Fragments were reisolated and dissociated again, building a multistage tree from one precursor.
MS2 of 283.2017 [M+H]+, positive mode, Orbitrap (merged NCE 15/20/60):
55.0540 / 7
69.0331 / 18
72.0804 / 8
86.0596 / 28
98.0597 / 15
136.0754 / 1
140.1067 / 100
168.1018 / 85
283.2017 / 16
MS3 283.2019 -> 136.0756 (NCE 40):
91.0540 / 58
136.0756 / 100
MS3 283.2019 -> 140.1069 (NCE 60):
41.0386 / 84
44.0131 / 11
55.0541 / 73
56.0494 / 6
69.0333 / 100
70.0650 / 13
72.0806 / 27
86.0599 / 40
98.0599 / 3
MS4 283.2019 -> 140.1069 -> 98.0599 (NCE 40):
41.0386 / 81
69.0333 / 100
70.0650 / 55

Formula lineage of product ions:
C15H27N2O3+ -(C7H17NO2)-> C8H10NO+
C15H27N2O3+ -(C7H13NO2)-> C8H14NO+ -(C3H6)-> C5H8NO+
{"formula": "C15H26N2O3", "smiles": "CC(C)C(C(=O)NC1CCC(O)CC1)N1CCCC1=O"}
